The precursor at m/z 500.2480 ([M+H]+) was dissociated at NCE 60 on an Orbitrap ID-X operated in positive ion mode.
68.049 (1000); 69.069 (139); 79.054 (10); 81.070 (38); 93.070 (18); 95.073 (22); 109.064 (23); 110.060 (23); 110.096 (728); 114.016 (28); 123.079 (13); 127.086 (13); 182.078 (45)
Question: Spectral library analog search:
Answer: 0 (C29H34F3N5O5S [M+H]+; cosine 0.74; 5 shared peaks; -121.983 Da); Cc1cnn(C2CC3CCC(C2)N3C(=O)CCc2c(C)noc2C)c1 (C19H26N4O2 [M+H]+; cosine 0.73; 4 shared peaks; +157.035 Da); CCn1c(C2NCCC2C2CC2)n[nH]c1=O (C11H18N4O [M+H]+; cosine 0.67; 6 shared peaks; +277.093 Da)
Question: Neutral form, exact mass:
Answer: 499.2406
Question: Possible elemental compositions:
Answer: C29H39ClNO2P (+0.1 ppm), C23H32F3N5O4 (+0.2 ppm), C28H37NO5S (+3.0 ppm); 96 CHNOPSFCl formulas within 5 ppm
Question: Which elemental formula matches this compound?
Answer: C23H32F3N5O4
Question: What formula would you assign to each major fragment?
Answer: 182.078 C7H11F3NO+, 110.096 C7H12N+, 81.070 C6H9+, 69.069 C5H9+, 68.049 C4H6N+
Question: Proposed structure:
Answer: CC(C)(C)C(NC(=O)C(F)(F)F)C(=O)N1CC2C(C1C(=O)NC(C#N)CC1CCNC1=O)C2(C)C
Question: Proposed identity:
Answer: Nirmatrelvir
